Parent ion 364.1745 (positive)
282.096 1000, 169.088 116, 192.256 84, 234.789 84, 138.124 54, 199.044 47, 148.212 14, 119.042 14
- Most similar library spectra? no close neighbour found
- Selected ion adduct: [M+Na]+
- Which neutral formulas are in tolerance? C18H23N5O2 (+0.3 ppm), C15H27ClF3N3 (+2.1 ppm), C13H26F3N5S (-2.4 ppm), C12H25F2N5O4 (-6.4 ppm), C12H28ClN5O4 (+6.7 ppm); 30 CHNOPSFCl formulas within 10 ppm
- Give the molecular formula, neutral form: C18H23N5O2
- What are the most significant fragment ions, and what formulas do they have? 282.096 C12H13N5NaO2+
- Determine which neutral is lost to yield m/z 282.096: C6H10
- Elucidated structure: Cc1c(NC(=O)c2ccc(C#N)n2C)c(=O)n(C2CCCCC2)n1C
- MS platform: Bruker timsTOF Pro 2
- Energy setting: stepped 20/40/60 eV
- Collision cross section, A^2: 274.9
